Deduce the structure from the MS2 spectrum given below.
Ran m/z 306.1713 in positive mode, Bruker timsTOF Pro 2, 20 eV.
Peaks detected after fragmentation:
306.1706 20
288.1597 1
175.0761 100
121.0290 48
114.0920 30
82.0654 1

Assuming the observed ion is [M+H]+, M is 306.1713 - 1.0073 = 305.1640 Da.
Filtering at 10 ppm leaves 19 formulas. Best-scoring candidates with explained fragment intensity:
C14H24FNO5 +0.6 ppm, 18%
C10H23N7O2S +2.1 ppm, 18%
C17H23NO4 +4.3 ppm, 100%
C10H20FN7O3 +9.4 ppm, 73%
C14H25ClFN3O -9.8 ppm, 99%
Tie-break: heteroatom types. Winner C17H23NO4 (+4.3 ppm, RDBE 7); runner-up C14H25ClFN3O needs more element kinds.
Fragment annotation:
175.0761 C11H11O2+, loss of C6H13NO2
121.0290 C7H5O2+, loss of C10H19NO2
114.0920 C6H12NO+, loss of C11H12O3
In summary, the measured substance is COC1CC(CO)N(C(=O)c2ccc(OCC3CC3)cc2)C1, of composition C17H23NO4.
